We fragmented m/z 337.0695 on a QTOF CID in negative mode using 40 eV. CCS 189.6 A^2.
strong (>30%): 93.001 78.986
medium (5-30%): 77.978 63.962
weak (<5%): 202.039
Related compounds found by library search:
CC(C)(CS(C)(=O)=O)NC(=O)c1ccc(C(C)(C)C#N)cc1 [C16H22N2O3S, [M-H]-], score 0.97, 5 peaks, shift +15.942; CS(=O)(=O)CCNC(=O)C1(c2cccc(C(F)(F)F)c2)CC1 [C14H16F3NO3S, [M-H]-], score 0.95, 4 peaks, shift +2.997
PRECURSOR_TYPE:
[M-H]-
What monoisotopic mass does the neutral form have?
338.0759
Which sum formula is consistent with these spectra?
C15H18N2O3S2
Structural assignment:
Cc1nc(-c2cccc(C(=O)NC(C)CS(C)(=O)=O)c2)cs1
Which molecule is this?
N-(1-methanesulfonylpropan-2-yl)-3-(2-methyl-1,3-thiazol-4-yl)benzamide
